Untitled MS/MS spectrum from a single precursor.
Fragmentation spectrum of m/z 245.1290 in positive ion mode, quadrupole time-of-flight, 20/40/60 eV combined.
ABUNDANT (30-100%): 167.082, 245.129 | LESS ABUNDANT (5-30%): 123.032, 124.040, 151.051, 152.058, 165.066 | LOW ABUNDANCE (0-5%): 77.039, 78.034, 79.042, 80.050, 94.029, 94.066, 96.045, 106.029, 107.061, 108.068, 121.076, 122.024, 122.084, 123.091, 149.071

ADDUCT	[M+H]+
FORMULA	C14H16N2O2
SMILES	C#CC(OC(=O)c1ccnc(N(C)C)c1)C1CC1
